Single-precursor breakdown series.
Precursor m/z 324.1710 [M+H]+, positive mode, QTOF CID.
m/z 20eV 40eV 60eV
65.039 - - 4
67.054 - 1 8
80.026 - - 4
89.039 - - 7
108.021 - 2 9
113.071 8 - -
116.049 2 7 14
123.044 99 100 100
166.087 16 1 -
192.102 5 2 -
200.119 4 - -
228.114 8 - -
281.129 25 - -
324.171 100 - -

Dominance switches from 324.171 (C19H22N3O2+) to 123.044 (C7H7O2+) across the collision energy range.
fragments	281.129 C17H17N2O2+, 166.087 C9H12NO2+, 123.044 C7H7O2+, 116.049 C8H6N+
formula	C19H21N3O2
name	4-{[4-(5-ethylfuran-2-carbonyl)piperazin-1-yl]methyl}benzonitrile
smiles	CCc1ccc(C(=O)N2CCN(Cc3ccc(C#N)cc3)CC2)o1
